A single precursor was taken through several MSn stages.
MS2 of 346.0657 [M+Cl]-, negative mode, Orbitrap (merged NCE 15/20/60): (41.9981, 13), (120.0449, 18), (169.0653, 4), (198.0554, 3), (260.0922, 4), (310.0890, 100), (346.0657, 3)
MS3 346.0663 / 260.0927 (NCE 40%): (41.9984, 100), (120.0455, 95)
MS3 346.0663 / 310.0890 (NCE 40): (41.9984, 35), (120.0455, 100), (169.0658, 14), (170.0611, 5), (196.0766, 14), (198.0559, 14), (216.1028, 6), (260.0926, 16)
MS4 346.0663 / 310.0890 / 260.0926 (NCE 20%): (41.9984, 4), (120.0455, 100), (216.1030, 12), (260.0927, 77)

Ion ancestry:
C15H15ClF2NO4-, minus CHClF2 gives C14H14NO4-
C15H15ClF2NO4-, minus ClH gives C15H14F2NO4-, minus CF2 gives C14H14NO4-
Which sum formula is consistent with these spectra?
C15H15F2NO4
Write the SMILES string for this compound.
O=C(O)c1cccc(C(=O)NCC23OCCCC2C3(F)F)c1
